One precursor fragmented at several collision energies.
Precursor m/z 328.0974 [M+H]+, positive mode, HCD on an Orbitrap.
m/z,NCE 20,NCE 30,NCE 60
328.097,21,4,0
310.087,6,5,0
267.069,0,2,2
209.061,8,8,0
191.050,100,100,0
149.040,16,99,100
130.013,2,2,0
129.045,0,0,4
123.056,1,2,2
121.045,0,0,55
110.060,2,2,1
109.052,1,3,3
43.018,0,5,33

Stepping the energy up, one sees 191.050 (C11H8FO2+) lose its lead to 149.040 (C9H6FO+).
{"fragments": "191.050 C11H8FO2+, 149.040 C9H6FO+, 121.045 C8H6F+, 43.018 C2H3O+", "formula": "C18H14FNO4", "name": "4-acetyl-5-(3-fluorophenyl)-3-hydroxy-1-(4-hydroxyphenyl)-1,5-dihydro-2H-pyrrol-2-one", "smiles": "C1(c2cccc(F)c2)C(C(C)=O)=C(O)C(=O)N1c1ccc(O)cc1"}
